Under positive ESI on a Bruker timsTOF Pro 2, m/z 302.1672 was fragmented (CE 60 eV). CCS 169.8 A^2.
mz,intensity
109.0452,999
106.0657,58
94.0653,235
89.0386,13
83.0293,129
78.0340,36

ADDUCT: [M+H]+
NEUTRAL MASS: 301.1590
FRAGMENTS: 109.0452 C7H6F+; 94.0653 C6H8N+; 78.0340 C5H4N+
FORMULA: C17H20FN3O
RDBE: 9
GROUPS: urea, benzene ring, pyridine, aryl fluoride
SMILES: CCNC(=O)N(CCc1ccccn1)Cc1ccc(F)cc1
